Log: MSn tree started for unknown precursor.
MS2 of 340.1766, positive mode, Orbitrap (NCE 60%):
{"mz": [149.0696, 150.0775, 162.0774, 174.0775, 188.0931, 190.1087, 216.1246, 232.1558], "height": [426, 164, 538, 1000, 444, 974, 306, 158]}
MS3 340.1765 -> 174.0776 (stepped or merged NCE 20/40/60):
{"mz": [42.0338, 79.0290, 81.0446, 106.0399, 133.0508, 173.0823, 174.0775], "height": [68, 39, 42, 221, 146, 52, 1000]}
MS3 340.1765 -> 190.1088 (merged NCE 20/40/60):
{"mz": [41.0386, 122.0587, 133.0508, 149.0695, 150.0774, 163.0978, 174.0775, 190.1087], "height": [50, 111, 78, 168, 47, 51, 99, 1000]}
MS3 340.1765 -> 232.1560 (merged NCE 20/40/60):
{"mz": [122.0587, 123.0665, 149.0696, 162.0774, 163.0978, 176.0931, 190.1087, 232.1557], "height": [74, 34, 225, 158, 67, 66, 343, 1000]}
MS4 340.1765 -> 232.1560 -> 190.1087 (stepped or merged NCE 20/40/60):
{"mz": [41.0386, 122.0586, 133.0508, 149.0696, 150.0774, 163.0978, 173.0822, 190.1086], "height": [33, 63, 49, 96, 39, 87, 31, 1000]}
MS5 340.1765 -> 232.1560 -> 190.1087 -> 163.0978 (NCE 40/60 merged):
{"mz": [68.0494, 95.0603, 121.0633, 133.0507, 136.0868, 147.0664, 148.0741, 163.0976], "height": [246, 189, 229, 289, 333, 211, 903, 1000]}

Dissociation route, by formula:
C18H22N5O2+ -(C10H14O2)-> C8H8N5+
C18H22N5O2+ -(C9H10O2)-> C9H12N5+
C18H22N5O2+ -(C6H4O2)-> C12H18N5+ -(C3H6)-> C9H12N5+ -(CHN)-> C8H11N4+
{"adduct": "[M+H]+", "formula": "C18H21N5O2", "smiles": "CCCN(CC1COc2ccccc2O1)c1ncnc2c1ncn2C"}
